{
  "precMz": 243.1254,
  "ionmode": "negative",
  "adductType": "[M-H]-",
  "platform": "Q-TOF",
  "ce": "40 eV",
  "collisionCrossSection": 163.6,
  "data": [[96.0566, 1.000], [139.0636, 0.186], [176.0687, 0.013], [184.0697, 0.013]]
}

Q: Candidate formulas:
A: C5H18ClFN8 (-0.1 ppm), C13H16N4O (+1.1 ppm), C11H21N2O2P (-5.7 ppm), C12H21ClN2O (-6.4 ppm), C8H16F4N4 (+6.4 ppm); 9 CHNOPSFCl formulas within 10 ppm
Q: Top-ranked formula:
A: C13H16N4O
Q: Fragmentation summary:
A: 139.0636 C5H7N4O-, 96.0566 C4H6N3-
Q: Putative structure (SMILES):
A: Cc1ccccc1CNC(=O)c1n[nH]c(C)c1N
